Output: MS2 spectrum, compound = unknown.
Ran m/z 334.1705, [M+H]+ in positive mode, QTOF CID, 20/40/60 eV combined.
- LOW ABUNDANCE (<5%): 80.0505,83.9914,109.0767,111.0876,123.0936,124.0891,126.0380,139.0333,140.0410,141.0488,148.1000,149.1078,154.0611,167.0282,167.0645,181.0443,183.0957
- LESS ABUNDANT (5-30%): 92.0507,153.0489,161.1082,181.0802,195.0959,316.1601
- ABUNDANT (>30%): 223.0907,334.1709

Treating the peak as [M+H]+ leaves a neutral of 334.1705 - 1.0073 = 333.1632 Da.
Only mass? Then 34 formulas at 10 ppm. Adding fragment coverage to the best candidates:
C13H24FN5O2S -0.8 ppm, 92%
C14H28N3O2PS -2.3 ppm, 87%
C16H23N5OS +2.7 ppm, 89%
C15H25ClFN3O2 +3.9 ppm, 73%
Tie-break: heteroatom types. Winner C16H23N5OS (+2.7 ppm, RDBE 8); runner-up C13H24FN5O2S needs more element kinds.
Top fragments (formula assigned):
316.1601 C16H22N5S+, loss of water (H2O)
223.0907 C11H15N2OS+, loss of C5H9N3
195.0959 C10H15N2S+, loss of C6H9N3O
181.0802 C9H13N2S+, loss of C7H11N3O
153.0489 C7H9N2S+, loss of C9H15N3O
Pieces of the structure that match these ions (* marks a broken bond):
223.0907 *C(=O)CSc1ncc(C(C)C)n1C1CC1
195.0959 *CSc1ncc(C(C)C)n1C1CC1
181.0802 *Sc1ncc(C(C)C)n1C1CC1
Final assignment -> 2-{[1-cyclopropyl-5-(propan-2-yl)-1H-imidazol-2-yl]sulfanyl}-N-(3,5-dimethyl-1H-pyrazol-4-yl)acetamide, C16H23N5OS, Cc1n[nH]c(C)c1NC(=O)CSc1ncc(C(C)C)n1C1CC1
